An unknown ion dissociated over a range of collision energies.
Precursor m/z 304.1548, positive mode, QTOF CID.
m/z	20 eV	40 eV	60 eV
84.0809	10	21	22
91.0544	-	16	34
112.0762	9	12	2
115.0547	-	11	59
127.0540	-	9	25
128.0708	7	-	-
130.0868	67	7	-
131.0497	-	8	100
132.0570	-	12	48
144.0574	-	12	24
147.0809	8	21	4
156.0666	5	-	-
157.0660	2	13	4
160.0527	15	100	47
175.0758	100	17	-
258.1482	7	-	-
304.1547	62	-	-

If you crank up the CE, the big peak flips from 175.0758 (C11H11O2+) to 131.0497 (C9H7O+).
Adduct: [M+H]+
Formula: C17H21NO4
Smiles: COc1cccc(C2CC2C(=O)N2CCC(C)(C(=O)O)C2)c1
